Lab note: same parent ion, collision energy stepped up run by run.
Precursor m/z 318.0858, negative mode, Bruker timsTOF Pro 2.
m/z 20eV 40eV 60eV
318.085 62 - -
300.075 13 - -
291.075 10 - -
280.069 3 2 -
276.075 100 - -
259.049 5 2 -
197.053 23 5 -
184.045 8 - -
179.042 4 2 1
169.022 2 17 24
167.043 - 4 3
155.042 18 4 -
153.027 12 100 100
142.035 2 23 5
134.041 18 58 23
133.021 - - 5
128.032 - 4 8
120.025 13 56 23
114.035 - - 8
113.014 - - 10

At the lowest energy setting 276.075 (C14H9F3N3-) is the base peak; at the highest, 153.027 (C7H3F2N2-) is.
1. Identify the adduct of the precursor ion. [M-H]-
2. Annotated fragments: 300.075 C16H9F3N3-; 291.075 C15H10F3N2O-; 276.075 C14H9F3N3-; 197.053 C9H7F2N2O-; 169.022 C7H3F2N2O-; 155.042 C7H5F2N2-; 153.027 C7H3F2N2-; 142.035 C6H4F2N2-
3. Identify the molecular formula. C16H12F3N3O
4. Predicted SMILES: CC(=O)Nc1cc(F)c(F)cc1NCc1cc(F)ccc1C#N
